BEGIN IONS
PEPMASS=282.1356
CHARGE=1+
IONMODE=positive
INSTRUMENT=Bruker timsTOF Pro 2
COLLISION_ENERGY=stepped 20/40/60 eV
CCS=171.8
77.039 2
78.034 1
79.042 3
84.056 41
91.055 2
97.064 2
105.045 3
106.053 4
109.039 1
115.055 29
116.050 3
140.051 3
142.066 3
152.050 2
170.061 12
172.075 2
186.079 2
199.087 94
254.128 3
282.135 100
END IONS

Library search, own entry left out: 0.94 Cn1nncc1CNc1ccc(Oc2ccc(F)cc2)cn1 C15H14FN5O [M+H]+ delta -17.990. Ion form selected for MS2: [M+H]+. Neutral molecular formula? C15H15N5O. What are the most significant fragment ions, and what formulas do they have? 199.087 C12H11N2O+; 170.061 C11H8NO+; 106.053 C6H6N2+; 105.045 C6H5N2+; 84.056 C3H6N3+. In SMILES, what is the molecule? n1ncc(CNc2ccc(Oc3ccccc3)cn2)n1C.
